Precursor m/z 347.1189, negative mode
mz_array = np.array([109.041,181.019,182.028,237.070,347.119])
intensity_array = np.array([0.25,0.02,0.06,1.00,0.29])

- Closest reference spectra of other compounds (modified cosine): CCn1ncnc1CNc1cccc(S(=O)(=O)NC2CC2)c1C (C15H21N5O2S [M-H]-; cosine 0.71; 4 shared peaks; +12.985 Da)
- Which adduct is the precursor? [M-H]-
- Formula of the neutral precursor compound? C16H20N4O3S
- Which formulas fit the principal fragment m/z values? 237.070 C11H13N2O2S-; 182.028 C8H8NO2S-; 109.041 C5H5N2O-
- Suggested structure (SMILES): N(Cc1noc(C2CC2)n1)c1cccc(S(=O)(=O)NC2CC2)c1C
- MS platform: Bruker timsTOF Pro 2
- CE: 20 eV
- Collision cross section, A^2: 180.9
